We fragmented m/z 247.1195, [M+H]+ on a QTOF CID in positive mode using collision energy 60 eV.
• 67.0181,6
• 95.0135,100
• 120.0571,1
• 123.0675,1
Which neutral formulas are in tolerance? C12H14N4O2 (+2.2 ppm), C9H15FN4O3 (-2.4 ppm), C12H22OS2 (+4.1 ppm), C6H16F2N4O4 (-7.1 ppm), C11H18O6 (+7.7 ppm); 11 CHNOPSFCl formulas within 10 ppm
Give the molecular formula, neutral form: C12H14N4O2
Canonical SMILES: N1(C(=O)c2ccoc2)CCCCC1c1nc[nH]n1
